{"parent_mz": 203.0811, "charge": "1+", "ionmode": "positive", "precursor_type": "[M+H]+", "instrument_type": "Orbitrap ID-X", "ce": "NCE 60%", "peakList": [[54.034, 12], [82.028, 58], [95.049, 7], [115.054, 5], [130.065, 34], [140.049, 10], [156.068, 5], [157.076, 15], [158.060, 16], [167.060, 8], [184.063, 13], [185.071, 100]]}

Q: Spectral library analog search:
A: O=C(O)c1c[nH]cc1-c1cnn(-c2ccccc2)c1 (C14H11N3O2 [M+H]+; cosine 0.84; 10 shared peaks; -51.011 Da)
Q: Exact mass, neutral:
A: 202.0742
Q: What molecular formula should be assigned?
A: C11H10N2O2
Q: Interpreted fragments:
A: 185.071 C11H9N2O+; 184.063 C11H8N2O+; 167.060 C11H7N2+; 158.060 C10H8NO+; 157.076 C10H9N2+
Q: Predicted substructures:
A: alcohol; benzene ring; pyrimidine
Q: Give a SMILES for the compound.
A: O=c1c2ccccc2nc2n1CCC2O
Q: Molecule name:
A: Vasicinone
Q: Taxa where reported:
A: Justicia adhatoda, Peganum harmala, Peganum nigellastrum, Nitraria sibirica, among others
